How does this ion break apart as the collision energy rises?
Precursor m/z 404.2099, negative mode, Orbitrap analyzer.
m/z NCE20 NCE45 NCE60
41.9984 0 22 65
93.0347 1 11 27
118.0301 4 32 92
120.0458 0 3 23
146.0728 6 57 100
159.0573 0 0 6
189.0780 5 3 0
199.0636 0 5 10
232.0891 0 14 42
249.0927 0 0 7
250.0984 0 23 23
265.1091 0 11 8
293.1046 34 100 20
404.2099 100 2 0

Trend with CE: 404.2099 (C23H26N5O2-) dominant early, 146.0728 (C8H8N3-) dominant late.
{"adduct": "[M-H]-", "fragments": "293.1046 C16H13N4O2-; 265.1091 C15H13N4O-; 250.0984 C15H12N3O-; 199.0636 C10H7N4O-; 146.0728 C8H8N3-; 120.0458 C7H6NO-; 118.0301 C7H4NO-; 93.0347 C6H5O-", "formula": "C23H27N5O2", "smiles": "n1[nH]c(C)c2c(C(=O)NC3CC4(CCN(C)CC4)Oc4ccccc43)cc(C)nc12"}
